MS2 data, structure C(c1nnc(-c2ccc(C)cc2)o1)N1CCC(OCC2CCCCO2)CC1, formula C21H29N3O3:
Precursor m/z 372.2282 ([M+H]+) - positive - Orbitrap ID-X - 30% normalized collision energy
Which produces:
81.070:50[C6H9+] 96.081:115[C6H10N+] 98.096:55[C6H12N+] 99.080:142[C6H11O+] 169.123:114[C10H17O2+] 212.165:999[C12H22NO2+]
